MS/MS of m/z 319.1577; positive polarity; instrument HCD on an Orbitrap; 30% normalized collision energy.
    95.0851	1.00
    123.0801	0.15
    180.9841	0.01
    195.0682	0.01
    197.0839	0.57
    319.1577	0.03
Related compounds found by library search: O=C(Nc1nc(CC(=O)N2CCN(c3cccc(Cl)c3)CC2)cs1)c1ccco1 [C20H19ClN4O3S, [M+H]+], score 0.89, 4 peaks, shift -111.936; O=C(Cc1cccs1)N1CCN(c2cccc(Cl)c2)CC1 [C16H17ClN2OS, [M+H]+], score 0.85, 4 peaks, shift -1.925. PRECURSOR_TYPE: [M+H]+. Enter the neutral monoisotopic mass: 318.1499. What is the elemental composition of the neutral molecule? C18H23ClN2O. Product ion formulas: 197.0839 C10H14ClN2+, 123.0801 C8H11O+, 95.0851 C7H11+. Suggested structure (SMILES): O=C(C1CC2CCC1C2)N1CCN(c2cccc(Cl)c2)CC1.
